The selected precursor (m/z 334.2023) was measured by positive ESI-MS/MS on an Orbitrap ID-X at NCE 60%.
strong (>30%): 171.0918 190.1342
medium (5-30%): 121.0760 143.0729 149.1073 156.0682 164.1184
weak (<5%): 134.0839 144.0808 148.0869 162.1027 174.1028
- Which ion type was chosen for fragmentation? [M+H]+
- Neutral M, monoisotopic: 333.1953
- Give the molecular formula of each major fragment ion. 190.1342 C11H16N3+, 174.1028 C10H12N3+, 171.0918 C11H11N2+, 164.1184 C9H14N3+, 156.0682 C10H8N2+, 149.1073 C9H13N2+, 134.0839 C8H10N2+, 121.0760 C7H9N2+
- Proposed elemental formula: C20H23N5
- What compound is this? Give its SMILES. Cc1nc(C)c(C)c(N2CCN(c3ccnc4ccccc34)CC2)n1
- Identity: 4-[4-(2,5,6-trimethylpyrimidin-4-yl)piperazin-1-yl]quinoline
